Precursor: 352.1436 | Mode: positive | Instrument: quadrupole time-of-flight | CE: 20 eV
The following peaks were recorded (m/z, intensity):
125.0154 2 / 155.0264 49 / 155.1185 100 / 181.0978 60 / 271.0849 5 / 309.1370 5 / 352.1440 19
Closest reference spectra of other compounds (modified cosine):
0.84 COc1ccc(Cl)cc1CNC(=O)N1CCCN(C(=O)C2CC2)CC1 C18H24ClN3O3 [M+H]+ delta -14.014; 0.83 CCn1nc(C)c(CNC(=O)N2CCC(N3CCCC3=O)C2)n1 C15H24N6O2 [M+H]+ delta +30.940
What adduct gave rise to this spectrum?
[M+H]+
Determine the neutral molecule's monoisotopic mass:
351.1350
Molecular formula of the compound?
C17H22ClN3O3
Molecular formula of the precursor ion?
C17H23ClN3O3+
Which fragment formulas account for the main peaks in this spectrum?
181.0978 C9H13N2O2+, 155.1185 C8H15N2O+, 155.0264 C8H8ClO+
Any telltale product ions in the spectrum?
125.0154 = chlorobenzyl
Ring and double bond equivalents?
8
Structure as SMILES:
O=C(NCc1ccc(Cl)cc1OC)N1CC(NC(=O)C2CCC2)C1
